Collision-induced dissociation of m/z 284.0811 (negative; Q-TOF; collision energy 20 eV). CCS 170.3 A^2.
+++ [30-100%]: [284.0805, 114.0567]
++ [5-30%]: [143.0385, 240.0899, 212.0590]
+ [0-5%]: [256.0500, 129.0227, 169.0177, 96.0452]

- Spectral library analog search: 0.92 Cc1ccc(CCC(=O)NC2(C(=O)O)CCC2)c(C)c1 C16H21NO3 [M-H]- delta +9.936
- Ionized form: [M-H]-
- Formula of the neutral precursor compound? C12H16ClN3O3
- Detected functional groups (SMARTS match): carboxylic acid; amide; pyrazole; aryl chloride
- Which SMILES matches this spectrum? Cc1nn(CC(=O)NC2(C(=O)O)CCC2)c(C)c1Cl
